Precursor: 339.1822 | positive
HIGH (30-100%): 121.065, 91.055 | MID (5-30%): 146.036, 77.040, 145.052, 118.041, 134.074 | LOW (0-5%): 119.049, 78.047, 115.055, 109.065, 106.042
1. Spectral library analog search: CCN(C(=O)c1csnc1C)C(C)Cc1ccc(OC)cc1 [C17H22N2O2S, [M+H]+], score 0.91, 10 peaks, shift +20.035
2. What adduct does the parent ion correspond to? [M+H]+
3. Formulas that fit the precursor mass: C14H25F3N4S (-0.8 ppm), C11H24ClFN8O (+1.1 ppm), C19H22N4O2 (+1.9 ppm), C9H23FN10OS (-3.5 ppm); 39 CHNOPSFCl formulas within 10 ppm
4. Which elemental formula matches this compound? C19H22N4O2
5. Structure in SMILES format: CCN(C(=O)c1cn2cccnc2n1)C(C)Cc1ccc(OC)cc1
6. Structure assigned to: N-ethyl-N-[1-(4-methoxyphenyl)propan-2-yl]imidazo[1,2-a]pyrimidine-2-carboxamide
7. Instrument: Bruker timsTOF Pro 2
8. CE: 60 eV
9. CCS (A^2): 176.8
